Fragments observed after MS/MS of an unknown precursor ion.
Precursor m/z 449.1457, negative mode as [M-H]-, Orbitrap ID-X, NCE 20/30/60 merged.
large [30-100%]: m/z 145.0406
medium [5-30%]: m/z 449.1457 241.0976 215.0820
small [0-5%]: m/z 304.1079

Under [M-H]-, neutral M equals 449.1457 + 1.0073 = 450.1530 Da.
Candidates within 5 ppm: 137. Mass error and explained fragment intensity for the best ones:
C17H23N8O5P +0.2 ppm, 100%
C18H23ClN8O4 -0.2 ppm, 100%
C15H26N6O8S -0.7 ppm, 100%
C23H22N4O6 -2.1 ppm, 100%
Coverage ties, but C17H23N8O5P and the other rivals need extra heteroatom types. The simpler C23H22N4O6 is right (-2.1 ppm; RDBE 15).
Peak-by-peak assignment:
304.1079 C18H14N3O2-, loss of C5H7NO4
241.0976 C14H13N2O2-, loss of C9H8N2O4
215.0820 C12H11N2O2-, loss of C11H10N2O4
145.0406 C8H5N2O-, loss of C15H16N2O5
Fragment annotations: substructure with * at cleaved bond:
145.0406 *n1cnc2ccccc2c1=O
ID: CC1(C)C(=O)N2c3ccccc3C(O)(CC(C(=O)O)n3cnc4ccccc4c3=O)C2N1O  FORMULA: C23H22N4O6
Structural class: Diazanaphthalenes / Benzodiazines
